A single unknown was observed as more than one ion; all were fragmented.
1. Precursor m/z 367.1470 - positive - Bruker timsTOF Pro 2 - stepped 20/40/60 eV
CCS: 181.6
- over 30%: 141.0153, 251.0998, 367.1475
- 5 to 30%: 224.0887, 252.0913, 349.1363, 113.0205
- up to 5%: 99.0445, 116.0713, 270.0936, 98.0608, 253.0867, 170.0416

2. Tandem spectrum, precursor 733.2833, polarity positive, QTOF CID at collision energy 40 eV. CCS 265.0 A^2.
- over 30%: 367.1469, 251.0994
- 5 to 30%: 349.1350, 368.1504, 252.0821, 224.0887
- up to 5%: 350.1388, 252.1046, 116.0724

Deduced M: 366.1397 from 367.1470 as [M+H]+, 366.1380 from 733.2833 as [2M+H]+.
FORMULA	C18H20F2N2O4
FRAGMENTS	from the [2M+H]+ precursor, 367.1469 C18H21F2N2O4+; 251.0994 C13H13F2N2O+; 224.0887 C12H12F2NO+
SMILES	O=C(NCC1(C(=O)O)CC1)C1CCN(C(=O)c2ccc(F)cc2F)CC1
